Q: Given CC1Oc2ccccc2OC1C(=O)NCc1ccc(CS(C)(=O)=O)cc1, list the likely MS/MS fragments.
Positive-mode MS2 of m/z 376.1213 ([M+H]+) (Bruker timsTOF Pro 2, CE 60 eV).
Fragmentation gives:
104.062:100[C8H8+] 149.060:65[C9H9O2+] 119.074:63[C8H9N+] 109.029:44[C6H5O2+] 91.055:37[C7H7+] 103.054:18[C8H7+] 78.046:16[C6H6+] 81.033:14[C5H5O+] 121.029:13[C7H5O2+] 77.038:11[C6H5+] 107.048:9[C7H7O+] 93.068:9[C7H9+] 69.033:8[C4H5O+] 121.064:8[C8H9O+] 155.085:5 118.066:5[C8H8N+]
CCS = 185.2
